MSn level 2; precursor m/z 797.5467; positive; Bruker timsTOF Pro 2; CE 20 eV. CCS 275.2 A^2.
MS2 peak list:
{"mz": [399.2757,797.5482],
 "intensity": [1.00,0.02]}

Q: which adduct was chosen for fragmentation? [2M+H]+. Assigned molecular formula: C23H34N4O2. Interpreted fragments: 399.2757 C23H35N4O2+.
